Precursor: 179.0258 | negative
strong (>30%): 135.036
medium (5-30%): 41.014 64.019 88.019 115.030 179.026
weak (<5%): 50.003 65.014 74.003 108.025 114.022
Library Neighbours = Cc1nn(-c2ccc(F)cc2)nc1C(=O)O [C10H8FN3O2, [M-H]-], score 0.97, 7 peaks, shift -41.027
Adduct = [M-H]-
Neutral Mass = 180.0335
Formula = C8H5FN2O2
Precursor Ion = C8H4FN2O2-
Name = 6-fluoro-1H-1,3-benzodiazole-4-carboxylic acid
Smiles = [nH]1cnc2c(C(=O)O)cc(F)cc12
Instrument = Orbitrap ID-X, MSn scans merged into one pseudo-MS2
Collision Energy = merged NCE 20/30/40/60
